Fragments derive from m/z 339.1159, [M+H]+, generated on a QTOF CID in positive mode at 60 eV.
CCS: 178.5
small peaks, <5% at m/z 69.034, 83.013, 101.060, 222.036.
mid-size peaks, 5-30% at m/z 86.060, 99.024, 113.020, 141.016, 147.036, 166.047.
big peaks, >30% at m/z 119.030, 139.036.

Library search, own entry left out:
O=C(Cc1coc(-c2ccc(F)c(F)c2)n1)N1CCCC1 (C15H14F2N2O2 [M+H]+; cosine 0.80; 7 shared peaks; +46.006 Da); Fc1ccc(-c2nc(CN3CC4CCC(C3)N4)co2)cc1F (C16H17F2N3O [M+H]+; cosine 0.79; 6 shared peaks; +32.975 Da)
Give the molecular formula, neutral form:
C16H16F2N2O4
Label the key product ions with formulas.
166.047 C9H6F2N+, 113.020 C6H3F2+, 86.060 C4H8NO+
Which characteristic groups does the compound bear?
ester; amide; methoxy; benzene ring; aryl fluoride
Exam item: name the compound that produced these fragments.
methyl 4-{2-[2-(3,4-difluorophenyl)-1,3-oxazol-4-yl]acetamido}butanoate
What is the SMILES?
COC(=O)CCCNC(=O)Cc1coc(-c2ccc(F)c(F)c2)n1
